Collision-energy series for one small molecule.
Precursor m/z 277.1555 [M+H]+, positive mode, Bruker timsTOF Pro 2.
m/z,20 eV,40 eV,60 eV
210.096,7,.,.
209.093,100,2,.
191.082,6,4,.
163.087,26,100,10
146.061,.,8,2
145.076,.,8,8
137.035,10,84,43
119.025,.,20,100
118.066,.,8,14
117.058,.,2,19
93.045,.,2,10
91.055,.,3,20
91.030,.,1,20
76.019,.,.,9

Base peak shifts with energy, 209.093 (C10H13N2O3+) first, then 119.025 (C6H3N2O+) at the top of the ramp.
FRAGMENTS	209.093 C10H13N2O3+; 163.087 C9H11N2O+; 137.035 C6H5N2O2+; 119.025 C6H3N2O+; 118.066 C8H8N+; 117.058 C8H7N+; 93.045 C5H5N2+; 91.030 C5H3N2+
FORMULA	C15H20N2O3
NAME	N-[6-(cyclopentyloxy)pyridin-3-yl]-2-cyclopropyl-2-hydroxyacetamide
SMILES	O=C(Nc1ccc(OC2CCCC2)nc1)C(O)C1CC1
